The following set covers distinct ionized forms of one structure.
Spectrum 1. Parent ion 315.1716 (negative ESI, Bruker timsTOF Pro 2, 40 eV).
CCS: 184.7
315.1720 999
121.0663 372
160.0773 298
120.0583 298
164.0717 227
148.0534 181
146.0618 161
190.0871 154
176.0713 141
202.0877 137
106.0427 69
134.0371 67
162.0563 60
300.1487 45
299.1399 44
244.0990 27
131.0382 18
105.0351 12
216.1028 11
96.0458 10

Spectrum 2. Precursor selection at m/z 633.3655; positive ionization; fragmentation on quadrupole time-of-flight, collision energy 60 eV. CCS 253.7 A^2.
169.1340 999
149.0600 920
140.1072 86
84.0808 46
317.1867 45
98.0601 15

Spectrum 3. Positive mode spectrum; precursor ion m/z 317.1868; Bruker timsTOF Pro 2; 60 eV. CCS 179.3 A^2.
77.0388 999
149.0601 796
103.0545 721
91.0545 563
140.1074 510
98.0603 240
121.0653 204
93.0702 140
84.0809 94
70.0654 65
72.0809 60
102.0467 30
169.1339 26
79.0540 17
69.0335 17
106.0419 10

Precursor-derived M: 316.1789 from 315.1716 as [M-H]-, 316.1791 from 633.3655 as [2M+H]+, 316.1795 from 317.1868 as [M+H]+.
- Molecular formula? C18H24N2O3
- Label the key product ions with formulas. from the [M+H]+ precursor, 149.0601 C9H9O2+; 140.1074 C8H14NO+; 103.0545 C8H7+; 91.0545 C7H7+; 77.0388 C6H5+
- Structure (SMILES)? CCc1cc(C(=O)N2CCC(C(=O)N3CCCC3)C2)ccc1O
